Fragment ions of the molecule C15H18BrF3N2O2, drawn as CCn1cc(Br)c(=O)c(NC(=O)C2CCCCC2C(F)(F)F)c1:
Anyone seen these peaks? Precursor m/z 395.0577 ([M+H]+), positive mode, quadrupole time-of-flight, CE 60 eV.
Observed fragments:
S above 30% of base peak: 91.054, 109.045, 110.048, 111.061, 131.067, 188.966, 216.998. M 5-30%: 103.036, 137.071, 138.079, 198.951.
